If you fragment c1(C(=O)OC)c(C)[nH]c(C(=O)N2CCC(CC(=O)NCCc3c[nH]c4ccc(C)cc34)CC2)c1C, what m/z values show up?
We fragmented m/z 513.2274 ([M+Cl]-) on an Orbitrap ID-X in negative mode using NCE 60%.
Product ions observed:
S, over 30%: 141.1028 [C7H13N2O-],298.1923 [C18H24N3O-]
M, 5 to 30%: 67.0296,199.0873 [C12H11N2O-],296.1778,445.2275
